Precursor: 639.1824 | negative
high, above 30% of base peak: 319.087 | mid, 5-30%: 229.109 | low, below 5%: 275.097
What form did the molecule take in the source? [2M-H]-. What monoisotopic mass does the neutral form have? 320.0943. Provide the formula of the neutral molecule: C14H16N4O3S. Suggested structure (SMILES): Cc1nn(C)c2ncc(C(=O)NC3(C(=O)O)CCSC3)cc12. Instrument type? Bruker timsTOF Pro 2. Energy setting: 20 eV. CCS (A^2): 243.2.
